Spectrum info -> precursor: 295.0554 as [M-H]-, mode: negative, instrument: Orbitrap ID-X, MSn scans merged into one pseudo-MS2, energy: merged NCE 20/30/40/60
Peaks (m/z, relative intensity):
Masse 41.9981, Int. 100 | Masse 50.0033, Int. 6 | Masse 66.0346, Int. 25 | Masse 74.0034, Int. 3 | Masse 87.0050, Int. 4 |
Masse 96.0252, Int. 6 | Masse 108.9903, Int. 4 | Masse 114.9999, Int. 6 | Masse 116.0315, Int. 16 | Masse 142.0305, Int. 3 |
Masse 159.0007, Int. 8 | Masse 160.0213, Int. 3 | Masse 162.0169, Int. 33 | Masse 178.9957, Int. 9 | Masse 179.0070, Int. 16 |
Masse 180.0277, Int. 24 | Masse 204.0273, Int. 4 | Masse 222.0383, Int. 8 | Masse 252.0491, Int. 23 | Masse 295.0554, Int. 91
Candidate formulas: C16H9F5 (+0.8 ppm), C10H18Cl2N4S (-0.8 ppm), C10H11F3N2O5 (+2.3 ppm), C15H17ClO2S (-3.7 ppm), C8H16F4N2OS2 (-4.5 ppm); 32 CHNOPSFCl formulas within 5 ppm
State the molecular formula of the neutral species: C10H11F3N2O5
Motif-indicating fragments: 41.9981 = cyanate
Q: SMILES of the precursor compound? O=c1[nH]c(=O)n(C2CC(O)C(CO)O2)cc1C(F)(F)F
What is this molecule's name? Trifluridine
